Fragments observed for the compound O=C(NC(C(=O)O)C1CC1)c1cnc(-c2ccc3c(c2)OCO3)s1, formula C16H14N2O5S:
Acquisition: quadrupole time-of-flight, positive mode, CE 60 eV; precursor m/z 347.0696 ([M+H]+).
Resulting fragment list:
115.0551 35
116.0626 45
148.0224 100 C8H6NS+
148.0397 33
165.0013 30
176.0174 24 C9H6NOS+
191.0283 11 C9H7N2OS+
206.0279 17 C10H8NO2S+
